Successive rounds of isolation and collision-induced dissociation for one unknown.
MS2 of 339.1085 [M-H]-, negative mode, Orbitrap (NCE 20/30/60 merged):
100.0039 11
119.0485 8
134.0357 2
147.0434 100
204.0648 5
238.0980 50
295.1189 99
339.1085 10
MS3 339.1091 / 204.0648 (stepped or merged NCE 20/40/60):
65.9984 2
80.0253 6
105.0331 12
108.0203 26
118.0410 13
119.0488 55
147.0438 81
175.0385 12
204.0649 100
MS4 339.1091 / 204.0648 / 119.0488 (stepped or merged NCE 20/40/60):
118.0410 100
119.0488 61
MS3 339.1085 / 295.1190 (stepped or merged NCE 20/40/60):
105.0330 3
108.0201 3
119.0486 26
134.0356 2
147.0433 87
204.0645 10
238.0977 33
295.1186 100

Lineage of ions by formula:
C17H15N4O4-, minus C8H7O2 gives C9H8N4O2-, minus C3H3NO2 gives C6H5N3-
C17H15N4O4-, minus CO2 gives C16H15N4O2-
{"formula": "C17H16N4O4", "smiles": "O=C(O)CNC(=O)c1c(=O)cc(CCc2ccccc2)n2[nH]cnc12", "name": "Enarodustat"}
